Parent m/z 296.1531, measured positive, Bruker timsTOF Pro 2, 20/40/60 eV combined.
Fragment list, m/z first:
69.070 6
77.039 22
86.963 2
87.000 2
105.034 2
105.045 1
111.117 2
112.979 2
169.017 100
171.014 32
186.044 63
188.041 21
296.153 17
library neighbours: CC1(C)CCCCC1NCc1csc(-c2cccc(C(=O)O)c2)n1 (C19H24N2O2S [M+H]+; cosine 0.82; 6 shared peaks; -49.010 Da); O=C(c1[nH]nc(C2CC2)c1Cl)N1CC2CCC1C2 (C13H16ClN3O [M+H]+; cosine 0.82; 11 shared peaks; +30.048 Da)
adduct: [M+H]+
neutral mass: 295.1451
formula: C15H22ClN3O
precursor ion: C15H23ClN3O+
fragments: 186.044 C7H9ClN3O+; 169.017 C7H6ClN2O+; 69.070 C5H9+
smiles: O=C(NC1CCCCCCC1)c1[nH]nc(C2CC2)c1Cl
